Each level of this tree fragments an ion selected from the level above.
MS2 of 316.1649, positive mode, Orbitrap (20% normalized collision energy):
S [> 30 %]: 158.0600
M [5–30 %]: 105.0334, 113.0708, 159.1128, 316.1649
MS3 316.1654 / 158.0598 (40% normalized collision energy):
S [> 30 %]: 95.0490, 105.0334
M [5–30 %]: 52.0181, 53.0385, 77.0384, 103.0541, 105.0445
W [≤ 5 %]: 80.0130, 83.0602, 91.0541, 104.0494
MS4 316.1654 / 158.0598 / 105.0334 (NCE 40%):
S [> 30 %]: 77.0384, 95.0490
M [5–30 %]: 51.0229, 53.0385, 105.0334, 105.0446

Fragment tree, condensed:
C17H22N3O3+, minus C7H14N2O2 gives C10H8NO+, minus C3H3N gives C7H5O+
adduct: [M+H]+
formula: C17H21N3O3
name: ETHYL 4-[(5-PHENYL-1,2-OXAZOL-4-YL)METHYL]PIPERAZINE-1-CARBOXYLATE
smiles: CCOC(=O)N1CCN(Cc2cnoc2-c2ccccc2)CC1
